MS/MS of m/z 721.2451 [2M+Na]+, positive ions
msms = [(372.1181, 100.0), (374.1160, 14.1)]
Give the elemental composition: C17H23N3OS2. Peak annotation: 372.1181 C17H23N3NaOS2+. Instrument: Bruker timsTOF Pro 2. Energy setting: 20 eV. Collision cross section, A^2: 253.3.
